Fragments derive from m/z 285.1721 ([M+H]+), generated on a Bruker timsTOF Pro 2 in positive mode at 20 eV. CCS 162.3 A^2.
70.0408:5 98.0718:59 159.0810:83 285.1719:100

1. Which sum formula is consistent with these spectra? C16H20N4O
2. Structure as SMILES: CCn1nncc1CNC(C)c1oc2ccccc2c1C
3. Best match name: [(1-ethyl-1H-1,2,3-triazol-5-yl)methyl][1-(3-methyl-1-benzofuran-2-yl)ethyl]amine
